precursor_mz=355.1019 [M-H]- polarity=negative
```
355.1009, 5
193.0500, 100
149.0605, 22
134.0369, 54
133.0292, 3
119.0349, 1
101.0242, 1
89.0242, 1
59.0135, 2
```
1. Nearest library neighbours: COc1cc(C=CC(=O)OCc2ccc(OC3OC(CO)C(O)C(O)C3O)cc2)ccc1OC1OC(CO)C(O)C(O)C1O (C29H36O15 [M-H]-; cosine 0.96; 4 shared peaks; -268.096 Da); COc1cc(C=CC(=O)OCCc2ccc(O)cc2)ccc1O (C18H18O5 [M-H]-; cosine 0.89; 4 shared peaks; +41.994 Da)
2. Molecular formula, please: C16H20O9
3. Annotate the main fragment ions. 193.0500 C10H9O4-; 149.0605 C9H9O2-; 134.0369 C8H6O2-; 133.0292 C8H5O2-
4. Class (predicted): Organooxygen compounds / Carbohydrates and carbohydrate conjugates
5. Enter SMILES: COc1ccc(C=CC(=O)O)c(OC2OC(CO)C(O)C(O)C2O)c1
6. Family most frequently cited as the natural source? Asteraceae
7. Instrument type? Orbitrap ID-X
8. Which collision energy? merged NCE 15/20/60
